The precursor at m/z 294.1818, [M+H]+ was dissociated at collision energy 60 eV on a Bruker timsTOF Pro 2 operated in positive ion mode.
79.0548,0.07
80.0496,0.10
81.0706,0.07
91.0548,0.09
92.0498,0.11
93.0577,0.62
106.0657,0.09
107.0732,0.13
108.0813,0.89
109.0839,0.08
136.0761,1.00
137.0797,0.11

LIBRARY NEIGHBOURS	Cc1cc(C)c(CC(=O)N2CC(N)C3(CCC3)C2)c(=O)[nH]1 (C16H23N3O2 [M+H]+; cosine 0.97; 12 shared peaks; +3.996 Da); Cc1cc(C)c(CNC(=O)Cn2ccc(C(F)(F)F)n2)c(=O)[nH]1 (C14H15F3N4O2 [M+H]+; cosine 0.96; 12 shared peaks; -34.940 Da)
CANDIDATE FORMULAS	C15H23N3O3 (+2.0 ppm), C10H24ClN7O (+4.9 ppm), C15H23F4N (-7.3 ppm), C12H27N3O3S (-9.5 ppm); 13 CHNOPSFCl formulas within 10 ppm
FORMULA	C15H23N3O3
FRAGMENTS	136.0761 C8H10NO+; 108.0813 C7H10N+; 107.0732 C7H9N+; 106.0657 C7H8N+; 93.0577 C6H7N+; 92.0498 C6H6N+; 80.0496 C5H6N+
SMILES	COCCN(C(=O)NCc1c(C)cc(C)[nH]c1=O)C1CC1
